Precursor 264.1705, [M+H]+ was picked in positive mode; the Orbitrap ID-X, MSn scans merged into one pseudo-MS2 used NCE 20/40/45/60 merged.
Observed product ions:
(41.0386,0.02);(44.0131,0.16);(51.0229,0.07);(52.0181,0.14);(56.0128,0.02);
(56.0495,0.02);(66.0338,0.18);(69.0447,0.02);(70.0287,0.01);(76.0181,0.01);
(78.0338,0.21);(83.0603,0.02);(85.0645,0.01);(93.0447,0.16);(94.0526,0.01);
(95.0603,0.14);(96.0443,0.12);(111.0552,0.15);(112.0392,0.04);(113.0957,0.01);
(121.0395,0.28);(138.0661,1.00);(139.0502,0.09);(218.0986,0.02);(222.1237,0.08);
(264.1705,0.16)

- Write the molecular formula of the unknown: C14H21N3O2
- SMILES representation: CC(C)Nc1ccc(C(=O)NC2(C)CCOC2)cn1
- What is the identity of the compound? N-(3-methyloxolan-3-yl)-6-[(propan-2-yl)amino]pyridine-3-carboxamide
